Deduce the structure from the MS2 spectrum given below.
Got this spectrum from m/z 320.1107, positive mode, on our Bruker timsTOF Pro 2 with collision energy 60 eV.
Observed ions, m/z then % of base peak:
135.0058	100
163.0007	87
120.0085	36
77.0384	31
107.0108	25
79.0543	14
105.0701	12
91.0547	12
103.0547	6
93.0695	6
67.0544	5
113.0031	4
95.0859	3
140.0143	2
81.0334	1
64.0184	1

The [M+H]+ assignment implies a neutral mass of 320.1107 - 1.0073 = 319.1034 Da.
Elemental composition C14H16F3NO4 (+0.9 ppm, RDBE 6), picked from 56 formulas within 10 ppm.
Working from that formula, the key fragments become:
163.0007 C6H2F3O2+, loss of C8H15NO2
135.0058 C5H2F3O+, loss of C9H15NO3
120.0085 C6H2NO2+, loss of C8H15F3O2
107.0108 C4H2F3+, loss of C10H15NO4
105.0701 C8H9+, loss of C6H8F3NO4
103.0547 C8H7+, loss of C6H10F3NO4
91.0547 C7H7+, loss of C7H10F3NO4
79.0543 C6H7+, loss of C8H10F3NO4
77.0384 C6H5+, loss of C8H12F3NO4
Confirmed: O=C(NC1CC(O)C12CCOCC2)c1ccoc1C(F)(F)F (C14H16F3NO4).
